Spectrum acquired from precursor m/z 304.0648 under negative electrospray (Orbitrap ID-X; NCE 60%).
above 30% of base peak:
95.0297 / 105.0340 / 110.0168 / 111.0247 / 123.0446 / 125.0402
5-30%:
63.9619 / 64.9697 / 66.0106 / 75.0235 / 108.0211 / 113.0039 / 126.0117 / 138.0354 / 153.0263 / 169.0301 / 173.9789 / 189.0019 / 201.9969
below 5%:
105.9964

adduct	[M-H]-
formula	C12H16FNO5S
fragments	173.9789 C6H3FO3S-, 111.0247 C6H4FO-, 110.0168 C6H3FO-, 105.0340 C7H5O-, 95.0297 C6H4F-, 75.0235 C6H3-, 64.9697 HO2S-, 63.9619 O2S-
groups	carboxylic acid, methoxy, sulfonamide, benzene ring, aryl fluoride
smiles	CCCN(CC(=O)O)S(=O)(=O)c1ccc(OC)c(F)c1
